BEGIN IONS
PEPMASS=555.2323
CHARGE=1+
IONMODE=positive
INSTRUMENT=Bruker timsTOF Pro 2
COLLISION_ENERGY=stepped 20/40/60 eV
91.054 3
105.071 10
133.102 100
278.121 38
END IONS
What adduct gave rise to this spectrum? [2M+H]+. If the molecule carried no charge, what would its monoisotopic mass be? 277.1136. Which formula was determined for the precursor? C30H39N2O4S2+. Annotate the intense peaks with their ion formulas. 278.121 C15H20NO2S+; 133.102 C10H13+; 105.071 C8H9+. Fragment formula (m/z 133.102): C10H13+. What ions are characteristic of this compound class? 91.054 = benzyl/tropylium. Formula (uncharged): C15H19NO2S. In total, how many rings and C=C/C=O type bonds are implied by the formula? 7. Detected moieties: benzene ring. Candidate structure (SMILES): Cc1cc(CS(=O)Cc2ccc(C(C)C)cc2)no1.
